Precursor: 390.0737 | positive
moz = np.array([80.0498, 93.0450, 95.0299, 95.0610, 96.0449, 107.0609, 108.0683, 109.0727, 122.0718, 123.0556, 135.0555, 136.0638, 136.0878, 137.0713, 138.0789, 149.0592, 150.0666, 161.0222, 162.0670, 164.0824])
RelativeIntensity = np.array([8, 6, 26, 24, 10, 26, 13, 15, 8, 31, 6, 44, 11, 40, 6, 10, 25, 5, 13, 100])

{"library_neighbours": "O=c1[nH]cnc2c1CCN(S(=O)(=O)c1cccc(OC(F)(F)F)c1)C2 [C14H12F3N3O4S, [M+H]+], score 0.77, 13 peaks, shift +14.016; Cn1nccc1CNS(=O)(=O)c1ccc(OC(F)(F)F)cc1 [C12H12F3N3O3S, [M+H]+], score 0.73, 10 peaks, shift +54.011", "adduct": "[M+H]+", "neutral_mass": "389.0657", "formula": "C15H14F3N3O4S", "fragments": "164.0824 C8H10N3O+, 150.0666 C7H8N3O+, 137.0713 C7H9N2O+, 123.0556 C6H7N2O+, 122.0718 C6H8N3+, 108.0683 C6H8N2+, 107.0609 C6H7N2+, 93.0450 C5H5N2+", "smiles": "Cn1cnc2c(c1=O)CCN(S(=O)(=O)c1ccc(OC(F)(F)F)cc1)C2", "instrument": "Bruker timsTOF Pro 2", "collision_energy": "60 eV", "ccs": "188.6"}
